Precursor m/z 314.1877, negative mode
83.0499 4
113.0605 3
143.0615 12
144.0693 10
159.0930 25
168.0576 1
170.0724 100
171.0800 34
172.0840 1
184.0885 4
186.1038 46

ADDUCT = [M-H]-
CANDIDATE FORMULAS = C9H27FN7O2P (+0.6 ppm), C18H25N3O2 (+0.9 ppm), C13H25F4N3O (+5.1 ppm), C14H21N9 (+9.5 ppm); 18 CHNOPSFCl formulas within 10 ppm
FORMULA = C18H25N3O2
PRECURSOR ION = C18H24N3O2-
FRAGMENTS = 186.1038 C11H12N3-; 170.0724 C10H8N3-; 159.0930 C10H11N2-
SMILES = CC(C)c1ccc2ncnc(NCC3(CO)CCOCC3)c2c1
INSTRUMENT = Bruker timsTOF Pro 2
COLLISION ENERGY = 60 eV
CCS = 181.8
